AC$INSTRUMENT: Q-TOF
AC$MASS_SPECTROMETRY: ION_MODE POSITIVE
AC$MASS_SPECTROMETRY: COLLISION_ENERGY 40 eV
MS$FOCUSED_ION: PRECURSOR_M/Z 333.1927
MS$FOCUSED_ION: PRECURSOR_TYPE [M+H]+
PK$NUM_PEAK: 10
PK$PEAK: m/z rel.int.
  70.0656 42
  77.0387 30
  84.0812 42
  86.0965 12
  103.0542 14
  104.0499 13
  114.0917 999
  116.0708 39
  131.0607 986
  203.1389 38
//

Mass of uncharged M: 332.1848. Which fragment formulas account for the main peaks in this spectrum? 131.0607 C8H7N2+; 116.0708 C5H10NO2+; 114.0917 C6H12NO+; 84.0812 C5H10N+; 70.0656 C4H8N+. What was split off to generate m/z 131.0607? C9H18N2O3. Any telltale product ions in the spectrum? 77.0387 = phenyl. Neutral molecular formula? C17H24N4O3. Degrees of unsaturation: 8. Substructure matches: ester, methoxy, tertiary amine, benzene ring, morpholine, pyrazole. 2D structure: c12ccc(CN(CCN3CCOCC3)CC(=O)OC)cc1[nH]nc2.
